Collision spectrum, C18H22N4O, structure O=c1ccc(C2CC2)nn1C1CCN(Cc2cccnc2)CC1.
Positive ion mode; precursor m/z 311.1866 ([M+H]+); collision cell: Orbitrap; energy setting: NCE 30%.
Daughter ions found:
  82.065	100 C5H8N+
  175.123	38 C11H15N2+
  94.065	27 C6H8N+
  311.187	20 C18H23N4O+
  203.118	6 C12H15N2O+
  92.049	5 C6H6N+
  137.071	2 C7H9N2O+
